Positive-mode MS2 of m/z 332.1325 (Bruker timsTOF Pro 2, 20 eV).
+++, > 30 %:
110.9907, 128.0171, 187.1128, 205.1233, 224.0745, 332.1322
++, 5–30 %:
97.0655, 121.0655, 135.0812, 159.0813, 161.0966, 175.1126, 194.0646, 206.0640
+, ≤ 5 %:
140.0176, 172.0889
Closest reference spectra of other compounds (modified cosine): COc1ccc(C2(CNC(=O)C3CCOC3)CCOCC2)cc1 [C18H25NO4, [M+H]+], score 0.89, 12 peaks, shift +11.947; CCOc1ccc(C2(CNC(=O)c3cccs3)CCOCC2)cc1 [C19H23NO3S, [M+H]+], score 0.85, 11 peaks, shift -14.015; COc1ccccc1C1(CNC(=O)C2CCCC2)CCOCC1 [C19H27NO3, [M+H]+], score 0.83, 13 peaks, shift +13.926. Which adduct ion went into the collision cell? [M+H]+. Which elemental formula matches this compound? C18H21NO3S. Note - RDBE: 9. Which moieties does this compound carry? amide, methoxy, benzene ring, thiophene. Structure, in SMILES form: COc1ccccc1C1(CNC(=O)c2cccs2)CCOCC1.
